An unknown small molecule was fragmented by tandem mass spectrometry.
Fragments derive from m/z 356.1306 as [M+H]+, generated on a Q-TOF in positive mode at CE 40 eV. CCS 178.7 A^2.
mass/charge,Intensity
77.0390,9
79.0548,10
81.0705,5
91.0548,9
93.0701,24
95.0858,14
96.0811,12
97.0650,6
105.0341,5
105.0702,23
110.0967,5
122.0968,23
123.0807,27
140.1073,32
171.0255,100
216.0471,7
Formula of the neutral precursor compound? C17H19F2NO5
Which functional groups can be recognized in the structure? amide; alcohol; benzene ring
Structure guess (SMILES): c12ccc(CC(=O)NC3CC(O)C34CCOCC4)cc1OC(F)(F)O2
